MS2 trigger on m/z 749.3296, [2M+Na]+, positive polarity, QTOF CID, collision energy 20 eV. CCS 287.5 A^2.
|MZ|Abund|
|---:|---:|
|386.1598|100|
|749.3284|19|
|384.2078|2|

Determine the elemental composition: C20H21N5O2. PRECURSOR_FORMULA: C40H42N10NaO4+. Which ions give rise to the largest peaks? 386.1598 C20H21N5NaO2+. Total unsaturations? 13.
